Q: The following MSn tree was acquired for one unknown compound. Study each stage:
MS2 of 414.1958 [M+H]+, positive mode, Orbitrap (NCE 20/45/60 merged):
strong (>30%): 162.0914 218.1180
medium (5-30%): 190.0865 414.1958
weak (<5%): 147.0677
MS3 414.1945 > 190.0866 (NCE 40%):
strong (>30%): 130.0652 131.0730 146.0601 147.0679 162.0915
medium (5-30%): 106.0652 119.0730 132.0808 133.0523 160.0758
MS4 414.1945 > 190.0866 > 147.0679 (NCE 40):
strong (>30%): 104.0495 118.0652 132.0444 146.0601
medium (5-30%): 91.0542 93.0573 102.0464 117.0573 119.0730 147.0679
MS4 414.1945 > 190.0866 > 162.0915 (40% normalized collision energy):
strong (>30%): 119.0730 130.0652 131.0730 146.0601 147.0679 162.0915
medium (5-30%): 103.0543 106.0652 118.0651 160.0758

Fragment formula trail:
C23H29ClN3O2+ -(C12H17ClN2)-> C11H12NO2+ -(C2H3O)-> C9H9NO+
C23H29ClN3O2+ -(C12H17ClN2)-> C11H12NO2+ -(CO)-> C10H12NO+
Formula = C23H28ClN3O2
Smiles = COc1cccc2c1CCC(=O)N2CCCN1CCN(c2cccc(Cl)c2)CC1
